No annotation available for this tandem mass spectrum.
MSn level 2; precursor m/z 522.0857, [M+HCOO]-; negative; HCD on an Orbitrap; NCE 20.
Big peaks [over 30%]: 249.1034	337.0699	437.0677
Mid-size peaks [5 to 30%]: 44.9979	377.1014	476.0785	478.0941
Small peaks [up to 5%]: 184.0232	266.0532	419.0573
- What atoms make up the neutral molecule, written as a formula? C21H15F4N5O2S
- What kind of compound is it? Imidazolidines
- What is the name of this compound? apalutamide
- What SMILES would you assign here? CNC(=O)c1ccc(N2C(=S)N(c3cnc(C#N)c(C(F)(F)F)c3)C(=O)C23CCC3)cc1F
